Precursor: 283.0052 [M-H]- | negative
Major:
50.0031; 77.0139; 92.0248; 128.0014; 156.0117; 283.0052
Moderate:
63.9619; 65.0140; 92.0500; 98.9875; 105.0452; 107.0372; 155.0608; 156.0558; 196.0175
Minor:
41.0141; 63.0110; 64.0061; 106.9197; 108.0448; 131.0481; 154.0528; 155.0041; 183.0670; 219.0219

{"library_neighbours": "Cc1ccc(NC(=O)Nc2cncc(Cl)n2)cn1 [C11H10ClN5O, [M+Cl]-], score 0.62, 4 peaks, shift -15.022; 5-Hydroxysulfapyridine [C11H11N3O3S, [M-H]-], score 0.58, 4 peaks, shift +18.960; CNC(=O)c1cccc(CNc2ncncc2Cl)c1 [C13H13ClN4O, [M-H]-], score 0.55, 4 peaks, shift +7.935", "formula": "C10H9ClN4O2S", "fragments": "156.0117 C6H6NO2S-; 128.0014 C4H3ClN3-; 92.0248 C4H2N3-", "smiles": "Nc1ccc(S(=O)(=O)Nc2ccc(Cl)nn2)cc1", "name": "Sulfachloropyridazine", "instrument": "Orbitrap ID-X", "collision_energy": "NCE 45%"}
